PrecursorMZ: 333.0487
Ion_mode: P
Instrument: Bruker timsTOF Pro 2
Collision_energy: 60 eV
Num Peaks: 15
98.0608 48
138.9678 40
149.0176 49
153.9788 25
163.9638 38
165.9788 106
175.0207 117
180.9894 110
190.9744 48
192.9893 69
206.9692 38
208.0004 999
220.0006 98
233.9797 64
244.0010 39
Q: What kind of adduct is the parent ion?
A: [M+H]+
Q: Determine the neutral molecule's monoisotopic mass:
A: 332.0402
Q: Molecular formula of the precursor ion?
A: C14H13N4O2S2+
Q: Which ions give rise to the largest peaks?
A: 233.9797 C9H4N3OS2+; 220.0006 C9H6N3S2+; 208.0004 C8H6N3S2+; 192.9893 C8H5N2S2+; 190.9744 C8H3N2S2+
Q: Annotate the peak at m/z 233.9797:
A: C9H4N3OS2+
Q: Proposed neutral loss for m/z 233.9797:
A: C5H9NO
Q: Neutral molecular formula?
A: C14H12N4O2S2
Q: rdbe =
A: 11
Q: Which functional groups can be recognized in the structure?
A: amide, lactam, benzene ring, thiazole
Q: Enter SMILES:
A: CN1CC(C(=O)Nc2nc3ccc4scnc4c3s2)CC1=O
